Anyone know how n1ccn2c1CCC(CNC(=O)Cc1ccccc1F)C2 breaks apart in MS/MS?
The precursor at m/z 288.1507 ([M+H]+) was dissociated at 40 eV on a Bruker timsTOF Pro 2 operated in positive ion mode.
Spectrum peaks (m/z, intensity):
81.045; 0.11
82.053; 0.05
83.061; 0.10
95.061; 0.34
107.061; 0.05
109.046; 0.58
119.061; 0.09
120.069; 0.15
121.076; 0.13
122.084; 0.06
123.093; 0.11
133.076; 0.11
135.093; 1.00
152.119; 0.22
153.103; 0.11
288.151; 0.33
Ion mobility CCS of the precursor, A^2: 162.8
